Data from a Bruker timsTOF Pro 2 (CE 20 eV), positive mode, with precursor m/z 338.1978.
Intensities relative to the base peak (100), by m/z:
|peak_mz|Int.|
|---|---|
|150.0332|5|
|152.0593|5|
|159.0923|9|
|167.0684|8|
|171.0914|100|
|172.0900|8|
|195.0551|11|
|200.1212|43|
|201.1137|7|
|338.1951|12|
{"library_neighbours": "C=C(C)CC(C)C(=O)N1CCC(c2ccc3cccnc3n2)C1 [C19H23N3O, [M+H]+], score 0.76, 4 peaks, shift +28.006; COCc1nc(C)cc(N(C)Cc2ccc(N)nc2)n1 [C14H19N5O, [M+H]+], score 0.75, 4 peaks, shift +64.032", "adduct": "[M+H]+", "formula": "C19H23N5O", "precursor_ion": "C19H24N5O+", "rdbe": "11", "smiles": "Cc1nn(-c2ccccc2)cc1CNCC1CCOC1c1cn[nH]c1"}
